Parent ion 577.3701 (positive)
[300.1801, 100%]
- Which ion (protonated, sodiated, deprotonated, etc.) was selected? [2M+Na]+
- Uncharged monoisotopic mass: 277.1903
- So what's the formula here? C14H23N5O
- Annotated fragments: 300.1801 C14H23N5NaO+
- Instrument: Bruker timsTOF Pro 2
- Collision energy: 20 eV
- Collision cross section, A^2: 260.3
